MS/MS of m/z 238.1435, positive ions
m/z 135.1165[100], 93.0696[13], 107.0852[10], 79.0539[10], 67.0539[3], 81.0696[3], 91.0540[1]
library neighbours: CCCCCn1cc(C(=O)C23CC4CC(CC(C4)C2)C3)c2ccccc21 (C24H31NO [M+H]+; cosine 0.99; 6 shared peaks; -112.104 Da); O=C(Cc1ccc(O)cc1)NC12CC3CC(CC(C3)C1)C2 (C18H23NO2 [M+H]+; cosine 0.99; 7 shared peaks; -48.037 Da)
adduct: [M+H]+
candidate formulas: C11H21F2NS (-0.2 ppm), C13H19NO3 (-1.1 ppm), C8H20ClN5O (+2.5 ppm), C7H20N5O2P (+3.2 ppm); 5 CHNOPSFCl formulas within 5 ppm
formula: C13H19NO3
fragments: 135.1165 C10H15+; 107.0852 C8H11+; 93.0696 C7H9+; 79.0539 C6H7+
smiles: O=C(O)CNC(=O)C12CC3CC(CC(C3)C1)C2
instrument: Orbitrap ID-X
collision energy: 60% (normalized)
